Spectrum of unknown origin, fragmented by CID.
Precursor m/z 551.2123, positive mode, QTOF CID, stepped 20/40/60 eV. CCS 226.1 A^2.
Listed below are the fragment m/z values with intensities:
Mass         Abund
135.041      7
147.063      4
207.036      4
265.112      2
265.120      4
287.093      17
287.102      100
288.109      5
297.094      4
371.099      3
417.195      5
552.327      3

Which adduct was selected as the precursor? [2M+Na]+
Uncharged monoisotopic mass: 264.1110
Which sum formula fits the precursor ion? C26H32N4NaO8+
Proposed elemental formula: C13H16N2O4
Rings/DBs: 7
Key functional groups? amide; secondary amine; benzene ring; morpholine
Q: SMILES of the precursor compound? C1(C(=O)NCc2ccc3c(c2)OCO3)CNCCO1
